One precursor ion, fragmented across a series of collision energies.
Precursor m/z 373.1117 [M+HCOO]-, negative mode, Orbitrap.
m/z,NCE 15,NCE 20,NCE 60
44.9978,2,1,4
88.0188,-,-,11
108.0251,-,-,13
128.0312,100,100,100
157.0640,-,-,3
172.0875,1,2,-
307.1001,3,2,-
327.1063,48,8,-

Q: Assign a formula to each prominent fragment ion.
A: 327.1063 C17H13F2N4O-, 128.0312 C6H4F2N-, 108.0251 C6H3FN-, 88.0188 C6H2N-
Q: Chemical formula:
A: C17H14F2N4O
Q: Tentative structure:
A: N(C(=O)Nc1cnn(C)c1-c1ccccc1)c1ccc(F)cc1F
